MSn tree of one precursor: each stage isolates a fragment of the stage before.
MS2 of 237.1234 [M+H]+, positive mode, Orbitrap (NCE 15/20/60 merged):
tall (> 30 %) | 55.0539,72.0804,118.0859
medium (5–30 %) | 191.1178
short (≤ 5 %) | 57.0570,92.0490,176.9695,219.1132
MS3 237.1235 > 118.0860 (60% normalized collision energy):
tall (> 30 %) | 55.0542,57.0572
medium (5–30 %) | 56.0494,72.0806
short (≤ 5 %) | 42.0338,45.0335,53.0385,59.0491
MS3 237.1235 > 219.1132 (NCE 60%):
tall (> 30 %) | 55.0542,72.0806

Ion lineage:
C12H17N2O3+ -(C7H5NO)-> C5H12NO2+
C12H17N2O3+ -(H2O)-> C12H15N2O2+
- Candidate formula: C12H16N2O3
- Putative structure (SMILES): CC(C)C(NC(=O)Nc1ccccc1)C(=O)O
